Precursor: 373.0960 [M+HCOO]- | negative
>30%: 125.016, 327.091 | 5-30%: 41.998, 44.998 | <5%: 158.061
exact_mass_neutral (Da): 328.0979
Which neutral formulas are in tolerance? C18H17ClN2O2 (-0.2 ppm), C15H20O6S (-0.8 ppm), C8H17F5N4O2S (-4.4 ppm); 31 CHNOPSFCl formulas within 5 ppm
Neutral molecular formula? C18H17ClN2O2
Interpreted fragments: 327.091 C18H16ClN2O2-, 125.016 C7H6Cl-, 41.998 CNO-
What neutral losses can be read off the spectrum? CH2O2 (formic acid from the adduct) to 327.091
Enter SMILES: O=C(Cc1ccc(Cl)cc1)NC1CC(=O)N(c2ccccc2)C1
MS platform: Orbitrap ID-X, MSn scans merged into one pseudo-MS2
CE: NCE 15/20/40/60 merged
